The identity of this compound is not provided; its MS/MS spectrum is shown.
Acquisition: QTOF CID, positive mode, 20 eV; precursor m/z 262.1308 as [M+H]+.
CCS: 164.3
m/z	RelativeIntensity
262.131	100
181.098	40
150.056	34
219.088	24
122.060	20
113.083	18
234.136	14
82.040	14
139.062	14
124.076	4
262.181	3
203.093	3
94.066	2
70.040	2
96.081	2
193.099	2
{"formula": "C12H15N5O2", "smiles": "CN(Cc1nnc[nH]1)C(=O)c1onc2c1CCCC2"}
